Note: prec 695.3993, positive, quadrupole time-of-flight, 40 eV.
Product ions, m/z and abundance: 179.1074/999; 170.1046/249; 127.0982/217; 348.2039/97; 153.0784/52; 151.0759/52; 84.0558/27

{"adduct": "[2M+H]+", "formula": "C17H25N5O3", "rdbe": "8", "smiles": "CCOc1ccc(C(C)NC(=O)NC(C)c2nncn2C)cc1OC"}
